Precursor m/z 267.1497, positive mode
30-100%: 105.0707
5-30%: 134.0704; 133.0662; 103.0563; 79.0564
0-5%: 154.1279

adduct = [M+H]+
neutral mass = 266.1431
formula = C14H19FN2O2
fragments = 103.0563 C5H8FO+
smiles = Cc1cccc(C(=O)NC(C)C(=O)NCCF)c1C
instrument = Bruker timsTOF Pro 2
collision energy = 40 eV
ccs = 228.0
